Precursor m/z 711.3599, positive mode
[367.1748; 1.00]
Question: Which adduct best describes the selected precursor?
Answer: [2M+Na]+
Question: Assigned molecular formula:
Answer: C18H24N4O3
Question: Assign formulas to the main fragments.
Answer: 367.1748 C18H24N4NaO3+
Question: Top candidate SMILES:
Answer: CC(CNC(=O)NCCC1(O)CCC1)c1nc(-c2ccccc2)no1
Question: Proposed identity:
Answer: 3-[2-(1-hydroxycyclobutyl)ethyl]-1-[2-(3-phenyl-1,2,4-oxadiazol-5-yl)propyl]urea
Question: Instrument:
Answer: Bruker timsTOF Pro 2
Question: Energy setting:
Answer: 40 eV
Question: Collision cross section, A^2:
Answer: 253.3
